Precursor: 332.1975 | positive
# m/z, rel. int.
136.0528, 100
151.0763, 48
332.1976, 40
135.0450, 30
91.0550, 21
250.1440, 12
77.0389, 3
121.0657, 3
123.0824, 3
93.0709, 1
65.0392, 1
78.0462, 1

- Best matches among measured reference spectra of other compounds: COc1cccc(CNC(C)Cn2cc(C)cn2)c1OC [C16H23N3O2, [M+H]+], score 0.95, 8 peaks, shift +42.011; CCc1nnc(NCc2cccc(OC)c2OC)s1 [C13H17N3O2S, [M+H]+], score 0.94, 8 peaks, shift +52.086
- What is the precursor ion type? [M+H]+
- If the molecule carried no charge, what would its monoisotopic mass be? 331.1896
- Possible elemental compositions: C18H25N3O3 (+1.9 ppm), C16H30NO4P (-3.1 ppm), C12H27F2N3O5 (-5.0 ppm); 23 CHNOPSFCl formulas within 10 ppm
- State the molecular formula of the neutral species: C18H25N3O3
- Write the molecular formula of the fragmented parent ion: C18H26N3O3+
- Any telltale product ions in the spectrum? 91.0550 = benzyl/tropylium; 77.0389 = phenyl
- functional_groups: methoxy, tertiary amine, benzene ring, morpholine, pyrazole
- Proposed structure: COc1cccc(CN2CCOC(C)(c3cnn(C)c3)C2)c1OC
- Name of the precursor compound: 4-[(2,3-dimethoxyphenyl)methyl]-2-methyl-2-(1-methyl-1H-pyrazol-4-yl)morpholine
- Which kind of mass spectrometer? Bruker timsTOF Pro 2
- Which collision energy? 20/40/60 eV combined
- Collision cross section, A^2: 174.2
